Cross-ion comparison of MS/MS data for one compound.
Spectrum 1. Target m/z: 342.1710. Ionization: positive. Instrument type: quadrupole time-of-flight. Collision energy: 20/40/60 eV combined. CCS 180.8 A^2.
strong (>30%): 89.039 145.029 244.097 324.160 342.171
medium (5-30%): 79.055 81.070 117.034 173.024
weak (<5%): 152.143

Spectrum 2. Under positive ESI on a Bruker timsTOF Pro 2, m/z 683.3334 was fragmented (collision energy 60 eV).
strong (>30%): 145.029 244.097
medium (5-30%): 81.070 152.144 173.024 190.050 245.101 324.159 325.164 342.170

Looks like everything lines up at 341.1637 from 342.1710 as [M+H]+, 341.1631 from 683.3334 as [2M+H]+ neutral.
MolecularFormula: C20H23NO4. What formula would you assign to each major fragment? from the [2M+H]+ precursor, 342.170 C20H24NO4+; 324.159 C20H22NO3+; 244.097 C14H14NO3+; 145.029 C9H5O2+; 81.070 C6H9+. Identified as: 3-{7,7-dimethyl-6-oxa-9-azaspiro[4.5]decane-9-carbonyl}-1H-isochromen-1-one. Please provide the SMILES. CC1(C)CN(C(=O)c2cc3ccccc3c(=O)o2)CC2(CCCC2)O1.
